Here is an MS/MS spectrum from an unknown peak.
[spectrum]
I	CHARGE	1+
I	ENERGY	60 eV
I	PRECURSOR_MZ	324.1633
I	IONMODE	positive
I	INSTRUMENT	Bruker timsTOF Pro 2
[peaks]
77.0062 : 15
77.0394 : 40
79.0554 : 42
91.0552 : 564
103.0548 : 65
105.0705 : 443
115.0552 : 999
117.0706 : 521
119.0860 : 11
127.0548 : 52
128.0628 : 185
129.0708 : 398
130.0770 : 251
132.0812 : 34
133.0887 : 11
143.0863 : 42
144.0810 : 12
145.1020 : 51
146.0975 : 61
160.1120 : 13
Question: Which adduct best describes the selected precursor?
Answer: [M+H]+
Question: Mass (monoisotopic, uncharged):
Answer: 323.1555
Question: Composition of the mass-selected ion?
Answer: C17H26NO3S+
Question: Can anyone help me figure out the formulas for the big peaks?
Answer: 117.0706 C9H9+, 115.0552 C9H7+, 91.0552 C7H7+
Question: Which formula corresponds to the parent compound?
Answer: C17H25NO3S
Question: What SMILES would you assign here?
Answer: Cc1ccccc1C1(CNC(=O)C(C)S(=O)(=O)C(C)C)CC1
Question: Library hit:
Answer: N-{[1-(2-methylphenyl)cyclopropyl]methyl}-2-(propane-2-sulfonyl)propanamide
